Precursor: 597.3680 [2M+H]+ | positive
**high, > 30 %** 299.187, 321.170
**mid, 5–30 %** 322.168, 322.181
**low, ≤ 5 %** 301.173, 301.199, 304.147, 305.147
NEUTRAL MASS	298.1794
FORMULA	C17H22N4O
INSTRUMENT	Bruker timsTOF Pro 2
COLLISION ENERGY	20 eV
CCS	240.8
